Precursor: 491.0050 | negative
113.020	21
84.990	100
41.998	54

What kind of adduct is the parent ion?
[M-H]-
What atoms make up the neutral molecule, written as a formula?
C17H9ClF8N2O4
Any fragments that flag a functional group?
41.998 = cyanate
Assigned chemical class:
Benzenoids / Phenol ethers
Structure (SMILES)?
O=C(NC(=O)c1c(F)cccc1F)Nc1ccc(OC(F)(F)C(F)OC(F)(F)F)c(Cl)c1
Which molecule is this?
Novaluron
Instrument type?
Orbitrap ID-X
Collision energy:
NCE 60
